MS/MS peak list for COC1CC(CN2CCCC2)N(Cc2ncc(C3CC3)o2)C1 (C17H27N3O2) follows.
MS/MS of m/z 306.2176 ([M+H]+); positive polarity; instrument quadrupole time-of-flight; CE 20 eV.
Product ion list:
122.061:9.1;128.108:3.0;197.165:5.0;203.119:5.8;235.145:100.0;306.218:83.3
Ion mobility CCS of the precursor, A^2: 174.7
